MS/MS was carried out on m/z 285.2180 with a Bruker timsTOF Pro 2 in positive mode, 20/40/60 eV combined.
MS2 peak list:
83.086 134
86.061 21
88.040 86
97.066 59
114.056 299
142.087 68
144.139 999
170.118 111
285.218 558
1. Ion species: [M+H]+
2. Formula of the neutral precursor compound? C15H28N2O3
3. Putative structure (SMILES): CC(C)CC1COCCN1C(=O)NCCC1CCCO1
4. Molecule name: 3-(2-methylpropyl)-N-[2-(oxolan-2-yl)ethyl]morpholine-4-carboxamide
